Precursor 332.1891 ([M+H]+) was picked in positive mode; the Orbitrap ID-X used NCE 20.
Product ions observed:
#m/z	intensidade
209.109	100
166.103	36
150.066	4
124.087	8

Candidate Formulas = C16H29NO4S (+0.3 ppm), C14H23F2N5O2 (-0.5 ppm), C9H24ClF2N9 (+2.1 ppm), C17H22FN5O (+3.0 ppm), C11H24F3N5O3 (-3.9 ppm); 13 CHNOPSFCl formulas within 5 ppm
Formula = C17H22FN5O
Rdbe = 9
Smiles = Cc1nccc(CNC(=O)NC(C)c2cc(F)ccc2N(C)C)n1
